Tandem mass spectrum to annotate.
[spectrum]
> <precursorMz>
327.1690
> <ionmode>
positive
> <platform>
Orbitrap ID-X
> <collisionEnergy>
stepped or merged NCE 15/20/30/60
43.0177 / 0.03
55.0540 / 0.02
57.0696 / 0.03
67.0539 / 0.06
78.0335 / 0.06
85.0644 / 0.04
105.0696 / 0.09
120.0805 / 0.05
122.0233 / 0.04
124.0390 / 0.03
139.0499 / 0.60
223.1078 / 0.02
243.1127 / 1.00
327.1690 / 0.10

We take [M+H]+, so the intact neutral weighs 327.1690 - 1.0073 = 326.1617 Da.
Got 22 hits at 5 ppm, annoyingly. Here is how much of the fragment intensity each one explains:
C13H23N6O2P -0.9 ppm, 99%
C14H23ClN6O -1.4 ppm, 67%
C19H22N2O3 -4.0 ppm, 99%
C10H24FN6O3P -4.4 ppm, 59%
Tie-break: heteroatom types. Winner C19H22N2O3 (-4.0 ppm, RDBE 10); runner-up C13H23N6O2P needs more element kinds.
So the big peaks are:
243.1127 C14H15N2O2+, loss of C5H8O
139.0499 C6H7N2O2+, loss of C13H16O
122.0233 C6H4NO2+, loss of C13H19NO
120.0805 C8H10N+, loss of C11H13NO3
105.0696 C8H9+, loss of C11H14N2O3
85.0644 C5H9O+, loss of C14H14N2O2
78.0335 C5H4N+, loss of C14H19NO3
67.0539 C5H7+, loss of C14H16N2O3
57.0696 C4H9+, loss of C15H14N2O3; butyl cation
Substructure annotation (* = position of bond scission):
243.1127 *Oc1ccc(C(=O)NC(C)c2ccccc2)cn1
139.0499 *NC(=O)c1ccc(O*)nc1
122.0233 *Oc1ccc(C(*)=O)cn1
120.0805 *NC(C)c1ccccc1
The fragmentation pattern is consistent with CC(NC(=O)c1ccc(OC2CCOCC2)nc1)c1ccccc1, formula C19H22N2O3.
